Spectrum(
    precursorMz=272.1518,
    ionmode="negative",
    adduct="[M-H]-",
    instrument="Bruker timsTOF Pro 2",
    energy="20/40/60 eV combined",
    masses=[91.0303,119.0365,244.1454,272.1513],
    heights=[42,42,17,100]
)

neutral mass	273.1590
fragments	119.0365 C5H3N4-
formula	C14H19N5O
rdbe	8
smiles	CC1(C)CCC(NC(=O)c2ccc3nnnn3c2)CC1
